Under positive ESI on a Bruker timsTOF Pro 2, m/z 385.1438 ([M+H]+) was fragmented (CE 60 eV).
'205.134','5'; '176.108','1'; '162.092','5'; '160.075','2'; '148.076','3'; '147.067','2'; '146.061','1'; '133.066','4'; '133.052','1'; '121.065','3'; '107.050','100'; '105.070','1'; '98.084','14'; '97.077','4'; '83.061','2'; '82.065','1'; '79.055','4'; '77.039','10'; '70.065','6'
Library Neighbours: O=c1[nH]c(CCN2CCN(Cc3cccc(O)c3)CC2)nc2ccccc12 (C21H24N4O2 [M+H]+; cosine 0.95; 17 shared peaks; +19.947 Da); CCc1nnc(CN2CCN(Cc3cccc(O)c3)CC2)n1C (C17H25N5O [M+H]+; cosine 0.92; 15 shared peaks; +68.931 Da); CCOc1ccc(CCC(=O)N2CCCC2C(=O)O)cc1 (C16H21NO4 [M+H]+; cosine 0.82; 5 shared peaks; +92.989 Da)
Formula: C20H21ClN4O2
Groups: phenol; tertiary amine; benzene ring; piperazine; aryl chloride
Smiles: Clc1ccccc1-c1nnc(CN2CCN(Cc3cccc(O)c3)CC2)o1
